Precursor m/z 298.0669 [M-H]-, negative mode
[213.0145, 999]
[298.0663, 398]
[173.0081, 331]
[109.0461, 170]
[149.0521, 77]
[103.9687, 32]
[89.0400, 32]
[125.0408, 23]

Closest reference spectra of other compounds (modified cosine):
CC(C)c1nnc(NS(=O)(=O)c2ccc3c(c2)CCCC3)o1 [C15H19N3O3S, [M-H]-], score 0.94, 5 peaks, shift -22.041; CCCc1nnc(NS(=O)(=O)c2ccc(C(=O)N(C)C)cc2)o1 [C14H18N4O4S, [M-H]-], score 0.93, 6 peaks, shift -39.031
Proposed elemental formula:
C12H14FN3O3S
Precursor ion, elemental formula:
C12H13FN3O3S-
Fragmentation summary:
173.0081 C7H6FO2S-, 109.0461 C7H6F-, 89.0400 C7H5-
List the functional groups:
sulfonamide; benzene ring; aryl fluoride
Assigned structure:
Cc1ccc(S(=O)(=O)Nc2nnc(C(C)C)o2)cc1F
Which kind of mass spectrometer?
Bruker timsTOF Pro 2
Energy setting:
stepped 20/40/60 eV
CCS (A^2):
167.7
